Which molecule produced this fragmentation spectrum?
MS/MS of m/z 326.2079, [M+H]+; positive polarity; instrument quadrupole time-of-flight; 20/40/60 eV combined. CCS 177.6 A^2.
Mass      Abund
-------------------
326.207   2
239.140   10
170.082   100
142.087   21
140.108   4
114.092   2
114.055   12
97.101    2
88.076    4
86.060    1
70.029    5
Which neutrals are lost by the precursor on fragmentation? C4H9NO (morpholine) to 239.140. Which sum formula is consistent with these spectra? C16H27N3O4. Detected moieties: amide; lactam; morpholine. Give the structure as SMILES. CCC1(CC)CNC(=O)C1NC(=O)CCC(=O)N1CCOCC1.
